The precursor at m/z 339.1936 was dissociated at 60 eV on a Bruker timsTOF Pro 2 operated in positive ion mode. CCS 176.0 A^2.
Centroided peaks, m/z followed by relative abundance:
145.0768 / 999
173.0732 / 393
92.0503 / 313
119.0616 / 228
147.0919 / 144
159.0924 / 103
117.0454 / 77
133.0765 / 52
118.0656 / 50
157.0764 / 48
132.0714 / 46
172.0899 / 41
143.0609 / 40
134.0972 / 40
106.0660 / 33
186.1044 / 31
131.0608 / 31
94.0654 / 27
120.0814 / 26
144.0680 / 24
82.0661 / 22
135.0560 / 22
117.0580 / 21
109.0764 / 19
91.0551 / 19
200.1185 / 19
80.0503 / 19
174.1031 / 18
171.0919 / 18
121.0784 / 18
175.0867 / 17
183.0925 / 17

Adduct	[M+H]+
Formula	C18H22N6O
Smiles	c1ccc2nc(CN3CCCC(Cn4ccnn4)C3)cc(=O)n2c1C
